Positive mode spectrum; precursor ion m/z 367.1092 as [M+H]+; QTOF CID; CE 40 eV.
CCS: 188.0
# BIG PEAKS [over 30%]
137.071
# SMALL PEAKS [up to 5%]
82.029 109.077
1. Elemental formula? C17H20Cl2N4O
2. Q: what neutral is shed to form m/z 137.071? C10H12Cl2N2
3. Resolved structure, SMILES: CCc1nn(C)cc1C(=O)NC1CCN(c2ccc(Cl)cc2Cl)C1
4. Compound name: N-[1-(2,4-dichlorophenyl)pyrrolidin-3-yl]-3-ethyl-1-methyl-1H-pyrazole-4-carboxamide
